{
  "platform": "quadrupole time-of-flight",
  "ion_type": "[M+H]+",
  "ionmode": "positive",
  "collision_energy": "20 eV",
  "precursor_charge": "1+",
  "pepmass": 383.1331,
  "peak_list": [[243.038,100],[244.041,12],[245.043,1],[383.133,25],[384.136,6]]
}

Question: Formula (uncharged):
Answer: C17H17F3N4O3
Question: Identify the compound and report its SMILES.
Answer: O=C(c1ccc2c(c1)[nH]c(=O)n2CC(F)(F)F)N1CCN2C(=O)CCC2C1
